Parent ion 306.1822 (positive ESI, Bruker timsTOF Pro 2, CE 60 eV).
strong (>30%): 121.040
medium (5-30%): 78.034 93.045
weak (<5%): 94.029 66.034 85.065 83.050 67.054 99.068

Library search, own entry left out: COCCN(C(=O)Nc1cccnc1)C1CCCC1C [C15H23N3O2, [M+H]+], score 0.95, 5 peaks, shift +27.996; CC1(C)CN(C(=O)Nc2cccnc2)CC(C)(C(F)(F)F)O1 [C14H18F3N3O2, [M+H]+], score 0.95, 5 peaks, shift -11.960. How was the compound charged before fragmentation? [M+H]+. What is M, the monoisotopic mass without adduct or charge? 305.1739. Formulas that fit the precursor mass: C15H28ClNO3 (-2.8 ppm), C16H23N3O3 (+3.2 ppm), C14H20FN7 (-4.9 ppm), C9H20FN9O2 (+8.3 ppm), C11H21F2N7O (-8.7 ppm); 17 CHNOPSFCl formulas within 10 ppm. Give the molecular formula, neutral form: C16H23N3O3. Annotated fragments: 121.040 C6H5N2O+, 93.045 C5H5N2+, 78.034 C5H4N+. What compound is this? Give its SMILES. C1CCOC1CN(CC1CCCO1)C(=O)Nc1cccnc1.
